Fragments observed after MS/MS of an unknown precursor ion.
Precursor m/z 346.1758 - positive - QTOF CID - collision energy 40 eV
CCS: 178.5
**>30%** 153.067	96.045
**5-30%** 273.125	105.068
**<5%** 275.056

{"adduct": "[M+H]+", "formula": "C18H23N3O4", "smiles": "c1cc(OC)cc(C2CN(Cc3cn(C)c(=O)n(C)c3=O)CCO2)c1"}
